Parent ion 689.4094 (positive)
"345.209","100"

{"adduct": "[2M+H]+", "formula": "C19H25FN4O", "instrument": "Bruker timsTOF Pro 2", "collision_energy": "20 eV", "ccs": "262.6"}
